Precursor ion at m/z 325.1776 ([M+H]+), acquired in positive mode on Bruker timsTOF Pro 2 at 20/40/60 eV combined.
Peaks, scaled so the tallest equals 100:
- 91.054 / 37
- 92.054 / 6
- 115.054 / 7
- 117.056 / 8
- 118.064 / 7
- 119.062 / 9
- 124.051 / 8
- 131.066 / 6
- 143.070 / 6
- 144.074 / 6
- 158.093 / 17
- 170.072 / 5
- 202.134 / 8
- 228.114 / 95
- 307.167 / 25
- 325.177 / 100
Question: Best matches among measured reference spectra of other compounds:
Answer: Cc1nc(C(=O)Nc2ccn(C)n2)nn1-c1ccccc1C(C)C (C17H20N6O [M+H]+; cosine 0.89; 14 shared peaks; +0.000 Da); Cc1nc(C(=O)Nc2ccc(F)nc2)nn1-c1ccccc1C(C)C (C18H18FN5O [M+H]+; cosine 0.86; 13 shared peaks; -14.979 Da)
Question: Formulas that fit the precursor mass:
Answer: C14H29O6P (+0.5 ppm), C17H20N6O (+1.4 ppm), C16H24N2O5 (+5.6 ppm), C15H30Cl2N2O (-9.9 ppm); 35 CHNOPSFCl formulas within 10 ppm
Question: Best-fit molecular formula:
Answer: C17H20N6O
Question: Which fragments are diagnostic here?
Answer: 91.054 = benzyl/tropylium
Question: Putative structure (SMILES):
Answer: c1c(NC(=O)c2nc(C)n(-c3ccccc3C(C)C)n2)cnn1C
Question: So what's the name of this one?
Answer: 5-methyl-N-(1-methyl-1H-pyrazol-4-yl)-1-[2-(propan-2-yl)phenyl]-1H-1,2,4-triazole-3-carboxamide
